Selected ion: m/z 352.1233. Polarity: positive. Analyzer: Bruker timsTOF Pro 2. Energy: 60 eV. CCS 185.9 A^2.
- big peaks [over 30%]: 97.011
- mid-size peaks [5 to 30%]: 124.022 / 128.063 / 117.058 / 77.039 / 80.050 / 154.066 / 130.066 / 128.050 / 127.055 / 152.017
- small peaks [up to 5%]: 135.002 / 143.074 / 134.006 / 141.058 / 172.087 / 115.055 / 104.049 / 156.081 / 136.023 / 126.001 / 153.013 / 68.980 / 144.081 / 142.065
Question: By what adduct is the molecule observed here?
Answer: [M+H]+
Question: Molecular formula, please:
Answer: C18H17N5OS
Question: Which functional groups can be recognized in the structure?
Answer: amide; benzene ring; thiazole
Question: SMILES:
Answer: O=C(c1scnc1C1CC1)N1CCc2c(nnn2-c2ccccc2)C1
